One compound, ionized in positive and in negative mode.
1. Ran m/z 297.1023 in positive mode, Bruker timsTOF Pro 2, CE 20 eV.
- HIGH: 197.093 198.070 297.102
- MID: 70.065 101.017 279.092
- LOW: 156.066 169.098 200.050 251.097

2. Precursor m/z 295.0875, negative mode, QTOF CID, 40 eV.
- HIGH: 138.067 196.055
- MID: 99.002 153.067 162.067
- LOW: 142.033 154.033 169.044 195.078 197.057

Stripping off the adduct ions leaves 296.0950 from 297.1023 as [M+H]+; 296.0948 from 295.0875 as [M-H]-.
1. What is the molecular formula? C12H16N4O3S
2. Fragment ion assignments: from the [M-H]- precursor, 196.055 C8H10N3OS-; 195.078 C9H11N2O3-; 153.067 C7H9N2O2-; 138.067 C6H8N3O-; 99.002 C3H3N2S-
3. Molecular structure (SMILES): CC(=O)NCC(=O)N1CCCC1C(=O)Nc1nccs1
